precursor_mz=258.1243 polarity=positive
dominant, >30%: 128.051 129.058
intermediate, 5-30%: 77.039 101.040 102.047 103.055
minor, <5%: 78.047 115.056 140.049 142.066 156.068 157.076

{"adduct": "[M+H]+", "formula": "C14H15N3O2", "smiles": "CN(C)C(=O)CNC(=O)c1cncc2ccccc12", "name": "2-[(isoquinolin-4-yl)formamido]-N,N-dimethylacetamide", "instrument": "Bruker timsTOF Pro 2", "collision_energy": "60 eV", "ccs": "162.6"}
